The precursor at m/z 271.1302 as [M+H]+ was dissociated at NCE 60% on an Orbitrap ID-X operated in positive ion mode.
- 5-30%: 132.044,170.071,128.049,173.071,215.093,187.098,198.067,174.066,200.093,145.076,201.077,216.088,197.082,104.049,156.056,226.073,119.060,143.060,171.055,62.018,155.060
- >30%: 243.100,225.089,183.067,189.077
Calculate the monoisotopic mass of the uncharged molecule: 270.1229
What's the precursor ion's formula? C13H15N6O+
Which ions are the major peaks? 243.100 C11H11N6O+, 225.089 C11H9N6+, 189.077 C9H9N4O+, 183.067 C10H7N4+, 170.071 C10H8N3+
Ion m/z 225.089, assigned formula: C11H9N6+
Which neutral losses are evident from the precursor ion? C2H4 (ethylene) to 243.100
What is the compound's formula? C13H14N6O
rdbe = 10
Assign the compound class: Organoheterocyclic compounds > Pyridines and derivatives > Pyrazolylpyridines
Annotated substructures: pyridine; pyrazole; pyrimidine
What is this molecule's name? voxtalisib
Enter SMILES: CCn1c(=O)c(-c2ccn[nH]2)cc2c(C)nc(N)nc21
